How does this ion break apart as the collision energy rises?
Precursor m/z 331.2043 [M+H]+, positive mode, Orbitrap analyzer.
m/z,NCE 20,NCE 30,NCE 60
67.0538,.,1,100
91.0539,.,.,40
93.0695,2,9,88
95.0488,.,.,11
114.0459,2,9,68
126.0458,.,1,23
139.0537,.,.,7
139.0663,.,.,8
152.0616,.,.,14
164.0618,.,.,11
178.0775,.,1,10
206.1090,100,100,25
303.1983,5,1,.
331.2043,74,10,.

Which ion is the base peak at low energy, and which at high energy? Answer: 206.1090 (C11H13FN3+) and 67.0538 (C5H7+), respectively.
{"fragments": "206.1090 C11H13FN3+, 178.0775 C9H9FN3+, 164.0618 C8H7FN3+, 152.0616 C7H7FN3+, 126.0458 C5H5FN3+, 114.0459 C4H5FN3+, 93.0695 C7H9+, 91.0539 C7H7+", "formula": "C17H23FN6", "smiles": "CC(C)(C)c1cn(C2CC3CCC(C2)N3c2ncncc2F)nn1"}
